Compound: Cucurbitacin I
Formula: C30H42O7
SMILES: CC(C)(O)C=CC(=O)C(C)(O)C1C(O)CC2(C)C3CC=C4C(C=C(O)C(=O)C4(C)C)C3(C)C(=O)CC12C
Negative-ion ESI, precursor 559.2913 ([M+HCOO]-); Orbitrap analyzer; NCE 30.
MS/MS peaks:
44.9976 (100), 59.0132 (22), 163.0755 (35, C10H11O2-), 203.1068 (18, C13H15O2-), 383.2221 (14, C24H31O4-), 453.2632 (9, C28H37O5-), 495.2744 (22, C30H39O6-), 513.2847 (16, C30H41O7-)
